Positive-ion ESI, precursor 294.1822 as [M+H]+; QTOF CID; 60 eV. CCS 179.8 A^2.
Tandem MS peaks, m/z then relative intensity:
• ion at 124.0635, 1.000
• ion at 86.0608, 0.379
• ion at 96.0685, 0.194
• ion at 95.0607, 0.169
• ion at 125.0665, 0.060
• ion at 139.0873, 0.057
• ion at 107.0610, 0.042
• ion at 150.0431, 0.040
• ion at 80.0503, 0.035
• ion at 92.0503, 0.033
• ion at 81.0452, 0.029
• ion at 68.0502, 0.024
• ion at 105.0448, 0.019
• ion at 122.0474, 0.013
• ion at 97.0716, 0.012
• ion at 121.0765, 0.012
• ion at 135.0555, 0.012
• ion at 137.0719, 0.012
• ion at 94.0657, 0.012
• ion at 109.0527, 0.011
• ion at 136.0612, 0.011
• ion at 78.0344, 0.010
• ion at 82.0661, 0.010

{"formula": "C15H23N3O3", "smiles": "COc1ncc(C)cc1NC(=O)C1CN(C(C)C)CCO1", "name": "N-(2-methoxy-5-methylpyridin-3-yl)-4-(propan-2-yl)morpholine-2-carboxamide"}
